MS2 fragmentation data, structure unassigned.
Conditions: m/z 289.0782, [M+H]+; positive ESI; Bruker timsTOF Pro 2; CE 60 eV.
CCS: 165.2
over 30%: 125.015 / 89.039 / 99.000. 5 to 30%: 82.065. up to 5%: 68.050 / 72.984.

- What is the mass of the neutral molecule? 288.0699
- PRECURSOR_FORMULA: C12H18ClN2O2S+
- Annotate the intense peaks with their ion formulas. 125.015 C7H6Cl+; 89.039 C7H5+; 82.065 C5H8N+; 68.050 C4H6N+
- State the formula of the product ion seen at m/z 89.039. C7H5+
- From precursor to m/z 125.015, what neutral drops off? C5H12N2O2S
- Key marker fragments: 125.015 = chlorobenzyl
- Formula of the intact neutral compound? C12H17ClN2O2S
- Note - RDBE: 5
- Substructures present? primary amine; sulfonamide; benzene ring; pyrrolidine; aryl chloride
- Which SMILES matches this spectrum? Cc1c(Cl)cccc1S(=O)(=O)N1CCC(CN)C1
